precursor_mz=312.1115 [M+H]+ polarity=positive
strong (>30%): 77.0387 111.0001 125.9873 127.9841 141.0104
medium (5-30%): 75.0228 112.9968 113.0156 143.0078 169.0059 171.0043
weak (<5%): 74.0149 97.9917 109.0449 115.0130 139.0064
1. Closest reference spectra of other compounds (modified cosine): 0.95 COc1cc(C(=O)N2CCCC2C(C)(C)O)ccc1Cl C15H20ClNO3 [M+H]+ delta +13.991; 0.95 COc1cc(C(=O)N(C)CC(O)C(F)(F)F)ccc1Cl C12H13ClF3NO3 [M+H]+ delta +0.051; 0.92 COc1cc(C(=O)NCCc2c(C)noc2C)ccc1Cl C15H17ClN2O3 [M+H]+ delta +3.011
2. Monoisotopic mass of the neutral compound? 311.1037
3. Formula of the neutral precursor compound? C14H18ClN3O3
4. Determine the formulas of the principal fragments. 141.0104 C7H6ClO+, 111.0001 C6H4Cl+, 77.0387 C6H5+
5. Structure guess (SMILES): COc1cc(C(=O)N2CCC(NC(N)=O)CC2)ccc1Cl
6. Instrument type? Bruker timsTOF Pro 2
7. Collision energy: 60 eV
8. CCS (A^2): 171.5
